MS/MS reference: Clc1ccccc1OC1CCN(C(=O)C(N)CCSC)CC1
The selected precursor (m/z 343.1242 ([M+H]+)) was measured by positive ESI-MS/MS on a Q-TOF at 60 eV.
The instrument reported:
61.0109 [7%] C2H5S+
67.0533 [3%] C5H7+
80.0510 [2%] C5H6N+
82.0657 [21%] C5H8N+
84.0811 [100%] C5H10N+
85.0398 [3%] C3H5N2O+
97.0524 [3%] C5H7NO+
104.0525 [7%] C4H10NS+
111.0925 [4%] C6H11N2+
112.0783 [3%]
122.0596 [2%] C7H8NO+
127.0868 [3%] C6H11N2O+
139.0866 [2%] C7H11N2O+
Ion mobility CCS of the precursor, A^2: 177.7
